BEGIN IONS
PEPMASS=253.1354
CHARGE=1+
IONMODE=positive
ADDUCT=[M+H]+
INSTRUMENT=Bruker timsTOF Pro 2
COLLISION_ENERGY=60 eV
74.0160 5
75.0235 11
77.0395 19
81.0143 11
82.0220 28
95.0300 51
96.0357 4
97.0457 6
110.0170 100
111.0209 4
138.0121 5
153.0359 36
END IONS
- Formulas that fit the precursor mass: C6H17FN8S (+0.1 ppm), C10H18F2N2O3 (-1.7 ppm), C13H17FN2O2 (+2.8 ppm), C8H18ClFN6 (+6.2 ppm), C6H14F2N8O (+9.0 ppm); 12 CHNOPSFCl formulas within 10 ppm
- What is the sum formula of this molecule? C13H17FN2O2
- Does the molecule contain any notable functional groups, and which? amide, methoxy, secondary amine, benzene ring, piperazine, aryl fluoride
- In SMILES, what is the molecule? COc1ccc(C(=O)N2CCNC(C)C2)c(F)c1
